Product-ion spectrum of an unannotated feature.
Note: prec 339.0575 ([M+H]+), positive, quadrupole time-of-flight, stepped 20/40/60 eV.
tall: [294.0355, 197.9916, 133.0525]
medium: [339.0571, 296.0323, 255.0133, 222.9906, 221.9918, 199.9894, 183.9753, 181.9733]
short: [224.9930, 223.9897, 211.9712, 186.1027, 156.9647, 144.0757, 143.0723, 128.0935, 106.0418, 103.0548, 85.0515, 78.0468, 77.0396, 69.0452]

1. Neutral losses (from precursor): CH3NO (formamide (or NH3 + CO)) to 294.0355
2. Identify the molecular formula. C12H15BrN6O
3. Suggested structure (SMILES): CN(Cc1nnn(C)n1)C(C(N)=O)c1cccc(Br)c1
